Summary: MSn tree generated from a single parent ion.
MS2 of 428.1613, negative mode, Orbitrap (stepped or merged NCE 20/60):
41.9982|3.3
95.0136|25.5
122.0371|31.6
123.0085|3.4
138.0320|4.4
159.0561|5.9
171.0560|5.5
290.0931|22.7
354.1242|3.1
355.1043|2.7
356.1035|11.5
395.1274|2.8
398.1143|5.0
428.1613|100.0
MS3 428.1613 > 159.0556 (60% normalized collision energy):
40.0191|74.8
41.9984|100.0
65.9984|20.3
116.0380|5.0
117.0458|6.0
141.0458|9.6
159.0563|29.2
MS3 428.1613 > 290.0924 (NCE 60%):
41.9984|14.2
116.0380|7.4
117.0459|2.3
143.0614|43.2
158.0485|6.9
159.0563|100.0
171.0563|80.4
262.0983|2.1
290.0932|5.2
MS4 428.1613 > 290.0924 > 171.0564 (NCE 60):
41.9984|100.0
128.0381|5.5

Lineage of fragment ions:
C25H22N3O4- -(C16H15NO3)-> C9H7N2O-
C25H22N3O4- -(C8H10O2)-> C17H12N3O2-
Adduct	[M-H]-
Formula	C25H23N3O4
Smiles	COc1cc(OC)cc(C(=O)Nc2ccc(-n3c(C)nc4ccccc4c3=O)cc2C)c1
